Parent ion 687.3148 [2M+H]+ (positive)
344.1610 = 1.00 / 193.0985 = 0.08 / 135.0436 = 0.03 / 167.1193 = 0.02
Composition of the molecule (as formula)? C18H21N3O4. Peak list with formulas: 344.1610 C18H22N3O4+; 193.0985 C10H13N2O2+. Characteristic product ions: 135.0436 = methylenedioxybenzyl or methoxybenzoyl. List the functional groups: amide; benzene ring; imidazole. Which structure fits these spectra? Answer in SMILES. c1cn(C)c(C2OCCCC2C(=O)NCc2ccc3c(c2)OCO3)n1. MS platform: Bruker timsTOF Pro 2. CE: 40 eV. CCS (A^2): 236.5.
